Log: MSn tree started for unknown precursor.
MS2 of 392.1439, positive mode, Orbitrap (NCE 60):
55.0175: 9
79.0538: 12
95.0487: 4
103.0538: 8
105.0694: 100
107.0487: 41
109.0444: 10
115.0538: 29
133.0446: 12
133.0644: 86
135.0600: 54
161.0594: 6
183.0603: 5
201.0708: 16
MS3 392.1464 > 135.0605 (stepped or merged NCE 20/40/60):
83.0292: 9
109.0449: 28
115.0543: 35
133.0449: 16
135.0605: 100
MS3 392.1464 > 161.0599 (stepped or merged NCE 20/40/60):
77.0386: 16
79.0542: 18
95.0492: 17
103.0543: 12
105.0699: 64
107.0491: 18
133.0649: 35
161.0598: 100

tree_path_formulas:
C24H20F2NO2+ -(C15H12FNO2)-> C9H8F+
C24H20F2NO2+ -(C14H11F2N)-> C10H9O2+
adduct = [M+H-H2O]+
formula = C24H21F2NO3
smiles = O=C1C(CCC(O)c2ccc(F)cc2)C(c2ccc(O)cc2)N1c1ccc(F)cc1
name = Ezetimibe
